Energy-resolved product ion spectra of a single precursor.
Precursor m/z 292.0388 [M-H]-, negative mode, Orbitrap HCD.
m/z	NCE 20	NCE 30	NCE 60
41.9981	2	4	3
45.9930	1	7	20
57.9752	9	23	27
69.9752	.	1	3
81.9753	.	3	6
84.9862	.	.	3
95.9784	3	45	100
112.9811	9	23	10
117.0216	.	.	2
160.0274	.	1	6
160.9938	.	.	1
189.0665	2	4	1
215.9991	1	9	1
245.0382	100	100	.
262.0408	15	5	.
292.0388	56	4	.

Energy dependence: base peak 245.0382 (C12H9N2O2S-) at low CE -> 95.9784 (C3N2S-) at high CE.
Q: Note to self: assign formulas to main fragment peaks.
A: 262.0408 C12H10N2O3S-; 245.0382 C12H9N2O2S-; 112.9811 C3HN2OS-; 95.9784 C3N2S-; 45.9930 NO2-
Q: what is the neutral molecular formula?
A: C12H11N3O4S
Q: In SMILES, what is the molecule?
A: c1cc(OCC)ccc1C(=O)Nc1ncc([N+](=O)[O-])s1
